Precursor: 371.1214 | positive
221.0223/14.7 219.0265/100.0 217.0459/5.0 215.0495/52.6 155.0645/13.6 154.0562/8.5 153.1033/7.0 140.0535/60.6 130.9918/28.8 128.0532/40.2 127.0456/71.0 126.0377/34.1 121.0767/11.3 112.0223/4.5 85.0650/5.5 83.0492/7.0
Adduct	[M+H]+
Neutral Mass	370.1133
Formula	C15H22N4O3S2
Smiles	Cc1csc(C(C)CNS(=O)(=O)c2cnn(C3CCOCC3)c2)n1
Name	N-[2-(4-methyl-1,3-thiazol-2-yl)propyl]-1-(oxan-4-yl)-1H-pyrazole-4-sulfonamide
Instrument	Bruker timsTOF Pro 2
Collision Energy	40 eV
Ccs	189.5
